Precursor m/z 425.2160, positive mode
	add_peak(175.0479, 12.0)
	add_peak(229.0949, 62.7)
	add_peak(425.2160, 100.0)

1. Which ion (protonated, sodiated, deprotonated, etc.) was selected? [M+H]+
2. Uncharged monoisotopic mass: 424.2086
3. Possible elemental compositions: C21H27F3N4O2 (+0.3 ppm), C14H27F3N10S (-1.4 ppm), C18H31ClF6N2 (+1.7 ppm); 52 CHNOPSFCl formulas within 5 ppm
4. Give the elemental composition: C21H27F3N4O2
5. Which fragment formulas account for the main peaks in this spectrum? 229.0949 C11H12F3N2+, 175.0479 C7H6F3N2+
6. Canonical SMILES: CC(=O)N1CCN(CC#CCOC2CCN(c3cccc(C(F)(F)F)n3)CC2)CC1
7. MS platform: Orbitrap ID-X
8. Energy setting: NCE 20
